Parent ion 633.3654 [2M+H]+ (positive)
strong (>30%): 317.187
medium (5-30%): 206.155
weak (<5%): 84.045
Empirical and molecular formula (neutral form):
C18H24N2O3
Precursor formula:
C36H49N4O6+
Number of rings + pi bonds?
8
Putative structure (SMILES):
COc1ccccc1CC1CCN(C(=O)C2CCC(=O)N2)CC1
Instrument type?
Bruker timsTOF Pro 2
CE:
40 eV
CCS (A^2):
244.6
